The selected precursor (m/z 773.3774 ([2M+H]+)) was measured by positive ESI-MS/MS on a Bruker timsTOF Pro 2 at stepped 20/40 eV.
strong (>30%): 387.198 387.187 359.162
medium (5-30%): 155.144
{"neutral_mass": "386.1855", "formula": "C22H22N6O", "groups": "amide; aniline nitrogen; benzene ring; pyrazole; pyrimidine; alkyne", "smiles": "c12cn[nH]c1ncnc2N1CC(CCNC(=O)C#CC2CCC2)c2ccccc21"}
